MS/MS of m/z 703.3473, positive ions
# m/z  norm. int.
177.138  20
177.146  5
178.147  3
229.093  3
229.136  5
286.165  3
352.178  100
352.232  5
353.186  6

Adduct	[2M+H]+
Formula	C19H21N5O2
Groups	amide, pyridine, pyrazole
Smiles	Cn1ncc2c(O)c(C(=O)N3CCCCCC3c3ccncc3)cnc21
Instrument	Bruker timsTOF Pro 2
Collision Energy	20/40/60 eV combined
Ccs	270.8
